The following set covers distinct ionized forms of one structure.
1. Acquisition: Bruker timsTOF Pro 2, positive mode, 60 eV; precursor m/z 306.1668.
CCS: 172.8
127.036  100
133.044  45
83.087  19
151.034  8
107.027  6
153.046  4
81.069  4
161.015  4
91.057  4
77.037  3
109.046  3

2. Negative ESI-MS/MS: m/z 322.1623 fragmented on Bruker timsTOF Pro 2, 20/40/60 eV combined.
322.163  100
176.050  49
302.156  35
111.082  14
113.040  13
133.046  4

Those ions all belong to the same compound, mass 323.1701 from 306.1668 as [M+H-H2O]+, 323.1696 from 322.1623 as [M-H]-.
Molecular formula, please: C18H23F2NO2
What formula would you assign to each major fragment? from the [M-H]- precursor, 302.156 C18H21FNO2-; 133.046 C9H6F-; 113.040 C9H5-; 111.082 C7H11O-
Annotated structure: O=C(NCC1(CO)CCCCC1)C1CC1c1c(F)cccc1F
